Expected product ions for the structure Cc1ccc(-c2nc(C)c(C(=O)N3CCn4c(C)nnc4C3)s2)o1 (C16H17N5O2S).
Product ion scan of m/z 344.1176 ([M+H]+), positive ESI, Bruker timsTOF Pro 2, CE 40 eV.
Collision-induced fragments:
peak_list = {206.0278: (100, "C10H8NO2S+"), 109.0400: 71, 178.0328: (36, "C9H8NOS+"), 177.1029: 26, 137.0059: 21, 137.0825: (15, "C6H9N4+"), 204.1010: 11, 165.0780: (9, "C7H9N4O+"), 208.0253: 7, 203.0933: 7, 96.0558: (6, "C4H6N3+"), 344.1182: (6, "C16H18N5O2S+"), 237.0800: 4, 180.0474: (4, "C9H10NOS+"), 180.0293: 3, 110.0713: (2, "C5H8N3+")}
CCS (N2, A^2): 186.8
